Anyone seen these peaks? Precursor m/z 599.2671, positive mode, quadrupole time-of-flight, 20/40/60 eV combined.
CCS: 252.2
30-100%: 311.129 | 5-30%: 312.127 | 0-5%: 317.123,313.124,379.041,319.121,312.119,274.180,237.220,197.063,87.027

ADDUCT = [2M+Na]+
NEUTRAL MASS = 288.1386
FORMULA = C15H17FN4O
SMILES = CCc1nc(C(=O)N2CCN(C)c3cc(F)ccc32)c[nH]1
